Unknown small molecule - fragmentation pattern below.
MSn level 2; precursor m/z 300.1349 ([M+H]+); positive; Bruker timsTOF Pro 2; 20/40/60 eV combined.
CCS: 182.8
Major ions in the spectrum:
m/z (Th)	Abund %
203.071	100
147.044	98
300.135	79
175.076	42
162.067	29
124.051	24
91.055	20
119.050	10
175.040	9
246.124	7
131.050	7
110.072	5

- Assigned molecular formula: C16H17N3O3
- What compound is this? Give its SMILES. CCOc1ccc2c(c1)C=C(C(=O)Nc1cnn(C)c1)CO2
